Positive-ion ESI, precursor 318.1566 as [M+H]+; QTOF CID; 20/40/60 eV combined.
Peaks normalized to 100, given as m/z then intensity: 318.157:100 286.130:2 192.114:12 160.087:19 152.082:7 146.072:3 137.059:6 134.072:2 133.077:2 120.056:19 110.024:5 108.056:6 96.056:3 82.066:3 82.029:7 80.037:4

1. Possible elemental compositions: C15H19N5O3 (+1.7 ppm), C14H24ClN3O3 (-4.1 ppm), C9H21F2N5O5 (-5.5 ppm), C10H19F4N5O2 (+5.8 ppm), C13H16FN9 (-6.1 ppm); 31 CHNOPSFCl formulas within 10 ppm
2. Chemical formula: C15H19N5O3
3. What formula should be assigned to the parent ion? C15H20N5O3+
4. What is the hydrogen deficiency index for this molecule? 9
5. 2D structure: n1oc(C(=O)NCC2CC(OC)CN2c2ccncn2)cc1C
